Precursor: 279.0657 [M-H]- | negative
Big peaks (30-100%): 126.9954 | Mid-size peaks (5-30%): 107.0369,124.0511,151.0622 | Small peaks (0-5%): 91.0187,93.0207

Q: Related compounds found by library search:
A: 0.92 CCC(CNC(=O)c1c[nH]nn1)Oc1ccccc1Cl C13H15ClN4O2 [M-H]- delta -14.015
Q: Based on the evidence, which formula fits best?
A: C12H13ClN4O2
Q: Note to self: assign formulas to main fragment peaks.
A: 151.0622 C6H7N4O-; 126.9954 C6H4ClO-; 124.0511 C5H6N3O-; 107.0369 C4H3N4-; 93.0207 C3HN4-
Q: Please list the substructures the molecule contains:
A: amide; benzene ring; aryl chloride
Q: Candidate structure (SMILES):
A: CC(CNC(=O)c1c[nH]nn1)Oc1ccc(Cl)cc1
Q: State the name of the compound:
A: N-[2-(4-chlorophenoxy)propyl]-1H-1,2,3-triazole-4-carboxamide
Q: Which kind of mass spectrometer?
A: Bruker timsTOF Pro 2
Q: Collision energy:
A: 40 eV
Q: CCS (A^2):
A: 169.6
